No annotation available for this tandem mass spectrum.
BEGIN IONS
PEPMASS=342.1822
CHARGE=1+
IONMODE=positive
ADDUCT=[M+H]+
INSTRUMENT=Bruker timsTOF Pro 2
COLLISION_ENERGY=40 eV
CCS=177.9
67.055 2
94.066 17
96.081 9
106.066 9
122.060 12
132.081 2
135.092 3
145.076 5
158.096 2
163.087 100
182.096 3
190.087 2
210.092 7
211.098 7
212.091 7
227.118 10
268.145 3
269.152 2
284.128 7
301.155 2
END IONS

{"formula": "C19H23N3O3", "smiles": "Cc1ncc(C(=O)Nc2ccc(CC(C)C(=O)O)cc2)c(C(C)C)n1"}
